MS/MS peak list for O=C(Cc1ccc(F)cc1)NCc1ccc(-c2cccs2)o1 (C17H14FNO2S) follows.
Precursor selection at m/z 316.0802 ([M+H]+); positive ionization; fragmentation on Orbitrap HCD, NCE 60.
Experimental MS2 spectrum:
# strong (30-100%)
91.0538, 163.0211
# medium (5-30%)
110.9895, 134.0182, 135.0260
# weak (0-5%)
129.9953
